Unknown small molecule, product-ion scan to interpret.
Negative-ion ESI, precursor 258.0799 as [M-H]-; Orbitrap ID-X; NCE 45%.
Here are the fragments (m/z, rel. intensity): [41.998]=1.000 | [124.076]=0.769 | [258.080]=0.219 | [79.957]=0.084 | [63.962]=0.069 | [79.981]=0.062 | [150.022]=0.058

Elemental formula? C11H17NO4S. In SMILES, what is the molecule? O=C(NS(=O)(=O)C1CCOC1)C1CC1C1CC1.
